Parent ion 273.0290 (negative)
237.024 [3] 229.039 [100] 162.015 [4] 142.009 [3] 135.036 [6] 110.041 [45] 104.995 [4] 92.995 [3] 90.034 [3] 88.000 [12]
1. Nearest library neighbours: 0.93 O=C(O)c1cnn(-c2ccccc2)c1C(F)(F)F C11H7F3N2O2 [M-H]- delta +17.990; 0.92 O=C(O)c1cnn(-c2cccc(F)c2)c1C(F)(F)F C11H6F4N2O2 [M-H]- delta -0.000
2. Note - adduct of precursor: [M-H]-
3. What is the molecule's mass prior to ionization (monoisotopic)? 274.0365
4. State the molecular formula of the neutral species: C11H6F4N2O2
5. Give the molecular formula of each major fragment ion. 229.039 C10H5F4N2-
6. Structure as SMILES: O=C(O)c1cnn(-c2ccc(F)cc2)c1C(F)(F)F
7. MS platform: Orbitrap ID-X
8. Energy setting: NCE 15/20/60 merged
